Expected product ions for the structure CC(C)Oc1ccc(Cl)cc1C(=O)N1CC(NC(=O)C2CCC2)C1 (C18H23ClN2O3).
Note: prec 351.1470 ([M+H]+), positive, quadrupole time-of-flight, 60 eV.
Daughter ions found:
strong (>30%): 154.990 [C7H4ClO2+] 126.995 [C6H4ClO+] 99.000 [C5H4Cl+]
medium (5-30%): 179.026 [C10H8ClO+]
weak (<5%): 72.984
